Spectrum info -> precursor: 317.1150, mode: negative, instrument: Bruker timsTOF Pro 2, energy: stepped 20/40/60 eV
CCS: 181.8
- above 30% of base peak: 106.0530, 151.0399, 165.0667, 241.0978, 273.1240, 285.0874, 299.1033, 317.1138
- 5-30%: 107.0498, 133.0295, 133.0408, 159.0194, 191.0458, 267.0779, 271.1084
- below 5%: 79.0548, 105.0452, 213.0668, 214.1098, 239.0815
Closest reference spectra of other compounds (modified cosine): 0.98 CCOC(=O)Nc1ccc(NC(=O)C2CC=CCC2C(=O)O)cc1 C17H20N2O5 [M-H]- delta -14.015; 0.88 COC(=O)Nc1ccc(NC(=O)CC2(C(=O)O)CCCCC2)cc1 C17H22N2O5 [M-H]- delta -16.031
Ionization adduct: [M-H]-
Write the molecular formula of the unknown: C16H18N2O5
Calculated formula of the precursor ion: C16H17N2O5-
Determine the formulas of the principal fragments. 299.1033 C16H15N2O4-; 273.1240 C15H17N2O3-; 241.0978 C14H13N2O2-; 165.0667 C8H9N2O2-; 151.0399 C8H7O3-
DBE: 9
Report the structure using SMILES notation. COC(=O)Nc1ccc(NC(=O)C2CC=CCC2C(=O)O)cc1
